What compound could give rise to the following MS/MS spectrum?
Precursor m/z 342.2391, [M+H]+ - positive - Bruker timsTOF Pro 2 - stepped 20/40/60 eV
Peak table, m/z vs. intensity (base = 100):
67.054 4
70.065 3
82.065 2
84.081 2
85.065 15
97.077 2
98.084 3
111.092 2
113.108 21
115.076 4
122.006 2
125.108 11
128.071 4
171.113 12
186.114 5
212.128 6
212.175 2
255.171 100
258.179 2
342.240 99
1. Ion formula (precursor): C17H32N3O4+
2. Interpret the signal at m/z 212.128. C11H18NO3+
3. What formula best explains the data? C17H31N3O4
4. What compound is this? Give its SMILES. CC(C)NC(=O)C(C)N1CCN(C(=O)COCC2CCCO2)CC1
